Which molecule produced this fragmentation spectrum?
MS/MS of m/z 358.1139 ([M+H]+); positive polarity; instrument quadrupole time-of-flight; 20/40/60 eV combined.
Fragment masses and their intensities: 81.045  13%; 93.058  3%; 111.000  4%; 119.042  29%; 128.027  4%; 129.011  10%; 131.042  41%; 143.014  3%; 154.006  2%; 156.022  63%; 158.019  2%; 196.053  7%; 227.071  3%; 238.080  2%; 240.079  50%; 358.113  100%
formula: C16H18ClF2N3O2
smiles: C(F)(F)n1ccnc1CNc1cc(Cl)ccc1OCC1CCCO1
name: 5-chloro-N-{[1-(difluoromethyl)-1H-imidazol-2-yl]methyl}-2-[(oxolan-2-yl)methoxy]aniline
